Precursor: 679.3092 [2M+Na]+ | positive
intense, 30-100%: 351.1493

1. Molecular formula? C16H22F2N2O3
2. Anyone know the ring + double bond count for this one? 6
3. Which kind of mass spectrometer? Bruker timsTOF Pro 2
4. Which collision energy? 40 eV
5. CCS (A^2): 259.5
